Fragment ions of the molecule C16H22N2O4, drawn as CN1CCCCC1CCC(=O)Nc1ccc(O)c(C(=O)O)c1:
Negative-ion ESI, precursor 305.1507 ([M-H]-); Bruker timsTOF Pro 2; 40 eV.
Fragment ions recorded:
[107.038, 468], [119.050, 64], [134.024, 75], [243.150, 30], [261.162, 1000].
